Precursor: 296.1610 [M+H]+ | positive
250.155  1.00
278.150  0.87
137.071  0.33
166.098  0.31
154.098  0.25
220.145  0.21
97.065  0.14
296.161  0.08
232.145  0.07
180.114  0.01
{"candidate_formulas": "C14H21N3O4 (+1.8 ppm), C12H26NO5P (-3.8 ppm), C14H24ClF2NO (+7.7 ppm); 19 CHNOPSFCl formulas within 10 ppm", "formula": "C14H21N3O4", "fragments": "278.150 C14H20N3O3+; 250.155 C13H20N3O2+; 166.098 C8H12N3O+; 154.098 C7H12N3O+; 137.071 C7H9N2O+", "smiles": "CC(C)c1cc(C(=O)NCC2(C(=O)O)CCOCC2)n[nH]1", "name": "4-({[5-(propan-2-yl)-1H-pyrazol-3-yl]formamido}methyl)oxane-4-carboxylic acid", "instrument": "Bruker timsTOF Pro 2", "collision_energy": "20 eV", "ccs": "170.0"}
